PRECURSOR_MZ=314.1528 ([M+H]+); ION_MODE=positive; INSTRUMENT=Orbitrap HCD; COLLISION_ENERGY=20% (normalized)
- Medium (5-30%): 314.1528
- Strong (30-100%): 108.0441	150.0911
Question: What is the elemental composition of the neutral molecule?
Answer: C14H23N3O3S
Question: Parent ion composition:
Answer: C14H24N3O3S+
Question: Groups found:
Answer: tertiary amine, sulfonamide, pyridine, pyrrolidine
Question: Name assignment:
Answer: N-{1-[(6-PROPOXYPYRIDIN-3-YL)METHYL]PYRROLIDIN-3-YL}METHANESULFONAMIDE
Question: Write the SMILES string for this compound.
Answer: CCCOc1ccc(CN2CCC(NS(C)(=O)=O)C2)cn1
